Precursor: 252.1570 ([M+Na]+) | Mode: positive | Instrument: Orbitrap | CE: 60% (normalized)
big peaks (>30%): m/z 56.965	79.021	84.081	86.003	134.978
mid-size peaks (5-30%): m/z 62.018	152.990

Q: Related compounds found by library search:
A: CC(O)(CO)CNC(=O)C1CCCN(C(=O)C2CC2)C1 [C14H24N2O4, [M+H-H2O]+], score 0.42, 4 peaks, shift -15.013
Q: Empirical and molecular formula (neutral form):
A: C12H23NO3
Q: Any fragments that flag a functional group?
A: 84.081 = tetrahydropyridinium (piperidine type)
Q: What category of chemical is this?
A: Piperidines / Piperidinecarboxylic acids and derivatives
Q: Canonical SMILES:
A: CCC(C)OC(=O)N1CCCCC1CCO
Q: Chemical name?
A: Icaridin
